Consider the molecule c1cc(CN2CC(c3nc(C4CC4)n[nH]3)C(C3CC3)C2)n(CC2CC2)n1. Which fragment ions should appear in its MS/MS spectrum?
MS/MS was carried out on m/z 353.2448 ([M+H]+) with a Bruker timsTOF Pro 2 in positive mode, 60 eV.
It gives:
strong (>30%): 80.0502 [C5H6N+] 81.0453 [C4H5N2+] 107.0607 [C6H7N2+]
medium (5-30%): 93.0576 [C6H7N+] 95.0628 108.0810 [C7H10N+] 119.0607 [C7H7N2+] 135.0922 [C8H11N2+]
CCS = 188.7
